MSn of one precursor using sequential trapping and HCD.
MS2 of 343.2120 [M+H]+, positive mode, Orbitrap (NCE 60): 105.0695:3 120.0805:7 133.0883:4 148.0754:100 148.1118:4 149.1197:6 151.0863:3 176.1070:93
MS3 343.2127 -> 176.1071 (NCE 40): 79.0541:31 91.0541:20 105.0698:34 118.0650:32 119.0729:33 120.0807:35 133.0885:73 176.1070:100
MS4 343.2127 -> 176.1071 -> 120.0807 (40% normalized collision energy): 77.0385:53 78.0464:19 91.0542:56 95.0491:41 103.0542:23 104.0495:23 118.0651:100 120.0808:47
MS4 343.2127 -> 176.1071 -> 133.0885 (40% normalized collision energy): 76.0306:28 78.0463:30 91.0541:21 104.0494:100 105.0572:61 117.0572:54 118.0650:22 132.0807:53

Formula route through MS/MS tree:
C19H27N4O2+ -(C8H13N3O)-> C11H14NO+ -(C3H4O)-> C8H10N+
C19H27N4O2+ -(C8H13N3O)-> C11H14NO+ -(C2H3O)-> C9H11N+
- Which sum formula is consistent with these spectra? C19H26N4O2
- SMILES: CCN(CC)c1ccc(C(=O)N2CCC(c3cc(N)on3)CC2)cc1
- Chemical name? 3-{1-[4-(DIETHYLAMINO)BENZOYL]PIPERIDIN-4-YL}-1,2-OXAZOL-5-AMINE
